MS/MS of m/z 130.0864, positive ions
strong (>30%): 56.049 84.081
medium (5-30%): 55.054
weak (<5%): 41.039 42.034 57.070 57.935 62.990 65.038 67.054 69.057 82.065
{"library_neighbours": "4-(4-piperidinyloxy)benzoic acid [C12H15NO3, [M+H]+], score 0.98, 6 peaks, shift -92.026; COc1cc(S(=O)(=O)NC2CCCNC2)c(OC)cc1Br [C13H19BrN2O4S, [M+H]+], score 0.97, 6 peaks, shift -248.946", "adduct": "[M+H]+", "formula": "C6H11NO2", "diagnostic_ions": "84.081 = tetrahydropyridinium (piperidine type)", "class": "Organic acids and derivatives > Carboxylic acids and derivatives > Amino acids, peptides, and analogues", "smiles": "O=C(O)C1CCCCN1", "name": "L-pipecolate", "instrument": "Orbitrap ID-X", "collision_energy": "60% (normalized)"}
